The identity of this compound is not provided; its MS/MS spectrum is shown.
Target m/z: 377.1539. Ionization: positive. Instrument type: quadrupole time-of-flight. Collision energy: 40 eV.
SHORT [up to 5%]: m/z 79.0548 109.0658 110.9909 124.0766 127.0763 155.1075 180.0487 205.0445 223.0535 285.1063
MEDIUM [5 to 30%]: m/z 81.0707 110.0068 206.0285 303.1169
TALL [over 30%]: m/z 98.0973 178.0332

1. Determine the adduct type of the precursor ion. [M+H]+
2. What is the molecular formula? C19H24N2O4S
3. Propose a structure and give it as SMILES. CCOC(=O)C1(NC(=O)Cc2nc(-c3cccs3)oc2C)CCCCC1
